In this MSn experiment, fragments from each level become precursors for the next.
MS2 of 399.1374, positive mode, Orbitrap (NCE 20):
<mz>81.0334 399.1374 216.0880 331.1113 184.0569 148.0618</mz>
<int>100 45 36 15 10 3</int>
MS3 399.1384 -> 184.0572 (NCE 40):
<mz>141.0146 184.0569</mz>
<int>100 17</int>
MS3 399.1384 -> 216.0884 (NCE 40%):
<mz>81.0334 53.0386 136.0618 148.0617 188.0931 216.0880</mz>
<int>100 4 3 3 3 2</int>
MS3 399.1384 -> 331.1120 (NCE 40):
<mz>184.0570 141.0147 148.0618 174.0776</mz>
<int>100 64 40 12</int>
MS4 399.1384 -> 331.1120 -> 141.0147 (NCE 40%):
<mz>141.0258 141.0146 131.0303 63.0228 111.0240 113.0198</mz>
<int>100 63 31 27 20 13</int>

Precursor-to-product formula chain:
C19H17F2N6O2+ -(C10H9N5O)-> C9H8F2NO+
C19H17F2N6O2+ -(C9H7F2NO)-> C10H10N5O+
C19H17F2N6O2+ -(C4H4O)-> C15H13F2N6O+ -(C8H10N6)-> C7H3F2O+
1. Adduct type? [M+H]+
2. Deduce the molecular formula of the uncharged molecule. C19H16F2N6O2
3. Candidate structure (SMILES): n1cnc(NCc2ccco2)c2cnn(CCNC(=O)c3ccc(F)cc3F)c12
